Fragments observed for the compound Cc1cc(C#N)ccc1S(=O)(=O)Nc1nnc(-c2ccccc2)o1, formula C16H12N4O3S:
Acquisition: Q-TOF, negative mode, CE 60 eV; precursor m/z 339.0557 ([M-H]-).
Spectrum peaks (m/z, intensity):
{(220.0185 : 17) "C9H6N3O2S-"|(162.0016 : 10) "C8H4NOS-"|(156.0570 : 19)|(134.0072 : 4) "C7H4NS-"|(132.0457 : 49)|(131.0376 : 5)|(116.0504 : 100) "C8H6N-"|(103.9686 : 6)}
CCS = 177.4
